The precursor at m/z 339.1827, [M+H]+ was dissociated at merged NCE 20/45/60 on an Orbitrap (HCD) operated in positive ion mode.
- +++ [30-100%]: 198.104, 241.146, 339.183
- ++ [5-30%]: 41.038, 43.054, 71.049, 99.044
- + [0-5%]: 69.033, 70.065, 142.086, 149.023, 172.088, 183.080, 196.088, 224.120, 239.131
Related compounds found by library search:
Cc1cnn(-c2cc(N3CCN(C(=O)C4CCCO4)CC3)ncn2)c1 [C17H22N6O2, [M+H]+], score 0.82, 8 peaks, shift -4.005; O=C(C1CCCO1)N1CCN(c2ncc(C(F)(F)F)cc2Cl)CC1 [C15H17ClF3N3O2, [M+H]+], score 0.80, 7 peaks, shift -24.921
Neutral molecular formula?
C16H23FN4O3
Label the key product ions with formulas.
241.146 C11H18FN4O+; 198.104 C9H13FN3O+; 99.044 C5H7O2+; 71.049 C4H7O+; 70.065 C4H8N+; 43.054 C3H7+; 41.038 C3H5+
What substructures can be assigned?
amide; piperazine; pyrimidine; aryl fluoride
Compound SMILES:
CC(C)c1nc(N2CCN(C(=O)C3CCOC3)CC2)[nH]c(=O)c1F
